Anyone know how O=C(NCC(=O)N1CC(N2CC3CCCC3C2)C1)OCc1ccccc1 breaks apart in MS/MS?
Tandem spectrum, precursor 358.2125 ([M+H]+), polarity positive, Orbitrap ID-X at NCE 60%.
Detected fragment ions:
m/z;Abundance
65.038;2
91.054;100
124.112;6
136.112;2
138.128;2
150.128;7
